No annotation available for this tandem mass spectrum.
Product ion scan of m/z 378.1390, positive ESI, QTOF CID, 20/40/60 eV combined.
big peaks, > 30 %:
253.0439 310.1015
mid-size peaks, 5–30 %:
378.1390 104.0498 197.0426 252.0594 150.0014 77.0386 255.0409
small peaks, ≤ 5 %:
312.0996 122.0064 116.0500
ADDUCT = [M+H]+
NEUTRAL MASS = 377.1310
PRECURSOR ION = C20H20N5OS+
FRAGMENTS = 310.1015 C17H16N3OS+, 253.0439 C14H9N2OS+, 252.0594 C14H10N3S+
FORMULA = C20H19N5OS
RDBE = 14
NAME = N-[3-(1H-imidazol-1-yl)propyl]-1-phenyl-3-(thiophen-2-yl)-1H-pyrazole-4-carboxamide
SMILES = O=C(NCCCn1ccnc1)c1cn(-c2ccccc2)nc1-c1cccs1
